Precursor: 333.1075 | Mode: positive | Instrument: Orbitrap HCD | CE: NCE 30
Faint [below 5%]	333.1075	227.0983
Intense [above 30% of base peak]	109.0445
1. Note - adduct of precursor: [M+H]+
2. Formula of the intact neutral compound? C17H17FN2O2S
3. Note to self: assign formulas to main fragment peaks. 109.0445 C7H6F+
4. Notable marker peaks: 109.0445 = fluorobenzyl
5. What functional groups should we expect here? sulfone; benzene ring; imidazole; aryl fluoride
6. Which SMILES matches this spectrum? CCCS(=O)(=O)c1nc2ccccc2n1Cc1ccccc1F
